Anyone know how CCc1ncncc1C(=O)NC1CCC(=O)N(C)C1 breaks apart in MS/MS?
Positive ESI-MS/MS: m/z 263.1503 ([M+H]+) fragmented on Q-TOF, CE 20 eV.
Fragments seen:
71.049 / 3 C4H7O+ | 99.044 / 13 | 107.061 / 3 C6H7N2+ | 112.076 / 12 C6H10NO+ | 129.103 / 6 C6H13N2O+ | 130.086 / 29 | 135.056 / 100 C7H7N2O+ | 219.113 / 5 C12H15N2O2+ | 232.108 / 46 C12H14N3O2+ | 245.139 / 6 C13H17N4O+ | 263.151 / 77 C13H19N4O2+
